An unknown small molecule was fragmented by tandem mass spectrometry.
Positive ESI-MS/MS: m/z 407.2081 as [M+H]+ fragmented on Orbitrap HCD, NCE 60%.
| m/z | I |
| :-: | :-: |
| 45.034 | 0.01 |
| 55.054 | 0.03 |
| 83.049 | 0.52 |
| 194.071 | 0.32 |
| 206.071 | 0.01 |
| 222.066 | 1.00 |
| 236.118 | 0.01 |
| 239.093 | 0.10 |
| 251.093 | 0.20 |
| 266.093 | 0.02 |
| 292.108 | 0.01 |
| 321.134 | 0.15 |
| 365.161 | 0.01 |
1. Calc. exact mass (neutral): 406.2005
2. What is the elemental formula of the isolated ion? C23H27N4O3+
3. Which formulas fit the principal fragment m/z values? 222.066 C13H8N3O+, 194.071 C12H8N3+, 83.049 C5H7O+
4. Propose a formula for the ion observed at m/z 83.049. C5H7O+
5. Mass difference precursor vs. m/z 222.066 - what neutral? C10H19NO2
6. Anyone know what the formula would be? C23H26N4O3
7. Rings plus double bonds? 13
8. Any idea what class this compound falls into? Organoheterocyclic compounds / Piperidines
9. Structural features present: amide, benzene ring, pyridine, piperidine, imidazole
10. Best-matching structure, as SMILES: CC(C)n1c(-c2cccc(C(=O)N3CCC4(CC3)OCCO4)c2)nc2cccnc21
